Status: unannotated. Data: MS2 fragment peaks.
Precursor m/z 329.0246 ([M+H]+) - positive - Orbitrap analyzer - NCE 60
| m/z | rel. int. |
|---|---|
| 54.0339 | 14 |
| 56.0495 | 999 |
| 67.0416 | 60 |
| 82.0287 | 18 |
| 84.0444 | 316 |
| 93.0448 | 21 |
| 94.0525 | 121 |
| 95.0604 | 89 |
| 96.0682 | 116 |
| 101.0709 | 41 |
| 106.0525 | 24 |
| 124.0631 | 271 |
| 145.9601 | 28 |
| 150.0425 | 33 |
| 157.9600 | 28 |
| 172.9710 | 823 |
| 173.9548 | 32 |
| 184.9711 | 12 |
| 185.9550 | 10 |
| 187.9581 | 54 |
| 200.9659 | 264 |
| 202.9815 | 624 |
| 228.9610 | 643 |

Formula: C11H13BrN4O3
Smiles: c1c(Br)cn(C)c(=O)c1NC(=O)NC1(C(N)=O)CC1
Name: 1-{[(5-bromo-1-methyl-2-oxo-1,2-dihydropyridin-3-yl)carbamoyl]amino}cyclopropane-1-carboxamide
